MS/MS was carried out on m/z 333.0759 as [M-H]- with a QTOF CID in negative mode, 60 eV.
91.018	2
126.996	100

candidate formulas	C15H15ClN4O3 (-0.3 ppm), C10H18ClF3N4OS (-3.0 ppm), C9H19FN2O8S (-4.3 ppm), C13H19F5S2 (-5.0 ppm), C18H19FOS2 (-8.9 ppm); 97 CHNOPSFCl formulas within 10 ppm
formula	C15H15ClN4O3
rdbe	10
groups	amide; benzene ring; aryl chloride
smiles	CC(CNC(=O)c1nccnc1C(N)=O)Oc1ccc(Cl)cc1
